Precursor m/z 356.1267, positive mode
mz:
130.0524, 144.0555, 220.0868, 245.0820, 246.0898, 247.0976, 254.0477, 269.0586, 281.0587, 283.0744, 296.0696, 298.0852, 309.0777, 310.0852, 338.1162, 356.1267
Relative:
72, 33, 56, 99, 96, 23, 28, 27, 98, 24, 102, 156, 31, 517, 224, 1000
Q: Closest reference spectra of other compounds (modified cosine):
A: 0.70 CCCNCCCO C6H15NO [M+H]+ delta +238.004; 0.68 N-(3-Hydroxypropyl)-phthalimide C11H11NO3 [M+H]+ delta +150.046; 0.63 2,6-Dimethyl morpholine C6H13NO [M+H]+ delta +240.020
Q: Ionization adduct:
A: [M+H]+
Q: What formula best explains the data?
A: C18H18ClN5O
Q: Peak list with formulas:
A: 338.1162 C18H17ClN5+, 310.0852 C16H13ClN5+, 298.0852 C15H13ClN5+, 296.0696 C15H11ClN5+, 245.0820 C15H9N4+
Q: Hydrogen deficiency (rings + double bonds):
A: 12
Q: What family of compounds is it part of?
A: Benzenoids > Benzene and substituted derivatives > Aniline and substituted anilines
Q: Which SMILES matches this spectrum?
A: OCCCNc1cc(-c2ccnc(Nc3cccc(Cl)c3)n2)ccn1
Q: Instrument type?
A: Orbitrap ID-X, MSn scans merged into one pseudo-MS2
Q: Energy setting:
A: merged NCE 20/40/45/60
